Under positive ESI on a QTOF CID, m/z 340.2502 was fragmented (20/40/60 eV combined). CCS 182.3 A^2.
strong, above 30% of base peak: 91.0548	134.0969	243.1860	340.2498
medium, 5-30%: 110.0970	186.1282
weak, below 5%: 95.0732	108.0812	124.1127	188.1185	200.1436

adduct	[M+H]+
precursor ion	C20H30N5+
diagnostic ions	91.0548 = benzyl/tropylium
formula	C20H29N5
rdbe	9
smiles	Cc1nnc(CN2CC3(C)CN(Cc4ccccc4)CC3(C)C2)n1C
